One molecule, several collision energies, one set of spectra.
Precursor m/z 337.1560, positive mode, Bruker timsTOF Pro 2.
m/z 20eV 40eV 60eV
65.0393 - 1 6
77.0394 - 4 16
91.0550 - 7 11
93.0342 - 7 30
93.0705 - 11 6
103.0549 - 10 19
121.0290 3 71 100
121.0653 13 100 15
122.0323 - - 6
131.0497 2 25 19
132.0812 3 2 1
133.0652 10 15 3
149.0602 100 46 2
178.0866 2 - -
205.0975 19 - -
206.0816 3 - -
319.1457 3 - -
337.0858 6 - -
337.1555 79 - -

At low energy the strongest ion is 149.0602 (C9H9O2+), but at high energy 121.0290 (C7H5O2+) outgrows it.
Adduct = [M+H-H2O]+
Fragments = 205.0975 C11H13N2O2+; 149.0602 C9H9O2+; 133.0652 C9H9O+; 131.0497 C9H7O+; 121.0653 C8H9O+; 121.0290 C7H5O2+; 103.0549 C8H7+; 93.0705 C7H9+
Formula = C20H22N2O4
Smiles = CCOc1ccccc1C(=O)NCC(=O)NC1c2ccccc2CC1O
